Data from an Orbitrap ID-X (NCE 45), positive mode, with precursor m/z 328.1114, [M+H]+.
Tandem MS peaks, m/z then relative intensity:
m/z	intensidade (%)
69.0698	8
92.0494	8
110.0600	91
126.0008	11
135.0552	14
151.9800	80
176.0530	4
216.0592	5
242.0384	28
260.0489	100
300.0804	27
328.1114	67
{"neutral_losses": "C2H4 (ethylene) to 300.0804", "formula": "C17H17N3O2S", "smiles": "c1(=O)c2sccc2n(CC2CCC2)c(=O)n1Cc1ccccn1"}
